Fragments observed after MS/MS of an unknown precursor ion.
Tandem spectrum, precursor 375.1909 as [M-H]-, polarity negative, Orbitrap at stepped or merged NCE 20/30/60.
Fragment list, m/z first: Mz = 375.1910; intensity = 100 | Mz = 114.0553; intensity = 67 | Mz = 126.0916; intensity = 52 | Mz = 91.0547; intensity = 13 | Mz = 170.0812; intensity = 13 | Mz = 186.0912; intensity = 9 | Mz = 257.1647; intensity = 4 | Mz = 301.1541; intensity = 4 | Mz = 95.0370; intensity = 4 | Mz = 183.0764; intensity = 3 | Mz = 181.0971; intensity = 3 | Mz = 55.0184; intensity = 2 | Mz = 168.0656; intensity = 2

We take [M-H]-, so the intact neutral weighs 375.1909 + 1.0073 = 376.1982 Da.
Within 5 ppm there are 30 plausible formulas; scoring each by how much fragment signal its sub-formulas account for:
C13H25FN8O4 -0.3 ppm, 95%
C14H29N6O4P -1.6 ppm, 95%
C16H24N8O3 +2.8 ppm, 98%
C20H28N2O5 -4.4 ppm, 100%
Going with C20H28N2O5 here - most fragments fit it, -4.4 ppm off, RDBE 8.
Fragment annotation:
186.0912 C12H12NO-, loss of C8H15NO4
170.0812 C8H12NO3-, loss of C12H15NO2
126.0916 C7H12NO-, loss of C13H15NO4
114.0553 C5H8NO2-, loss of C15H19NO3
91.0547 C7H7-, loss of C13H20N2O5
Cleaved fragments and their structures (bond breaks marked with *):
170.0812 *C(C)C(=O)N1CCCC1C(=O)O
126.0916 *C(C)C(=O)N1CCCC1*
114.0553 *N1CCCC1C(=O)O
91.0547 *Cc1ccccc1
These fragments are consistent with enalapril, C20H28N2O5 (CCOC(=O)C(CCc1ccccc1)NC(C)C(=O)N1CCCC1C(=O)O).
